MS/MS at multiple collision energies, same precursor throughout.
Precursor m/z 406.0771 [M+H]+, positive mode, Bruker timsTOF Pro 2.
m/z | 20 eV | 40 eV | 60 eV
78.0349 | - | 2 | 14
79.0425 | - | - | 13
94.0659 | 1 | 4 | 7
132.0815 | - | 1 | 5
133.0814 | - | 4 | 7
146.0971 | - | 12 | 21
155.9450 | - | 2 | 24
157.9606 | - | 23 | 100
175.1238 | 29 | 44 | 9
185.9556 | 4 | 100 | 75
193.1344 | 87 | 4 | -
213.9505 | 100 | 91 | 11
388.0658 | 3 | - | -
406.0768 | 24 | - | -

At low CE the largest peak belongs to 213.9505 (C7H5BrNO2+); by high CE, 157.9606 (C5H5BrN+) is largest.
{"fragments": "213.9505 C7H5BrNO2+, 193.1344 C11H17N2O+, 185.9556 C6H5BrNO+, 175.1238 C11H15N2+, 157.9606 C5H5BrN+, 155.9450 C5H3BrN+, 146.0971 C10H12N+, 79.0425 C5H5N+", "formula": "C18H20BrN3O3", "smiles": "O=C(Cn1cc(Br)ccc1=O)N1CCC(O)(Cc2ccncc2)CC1"}
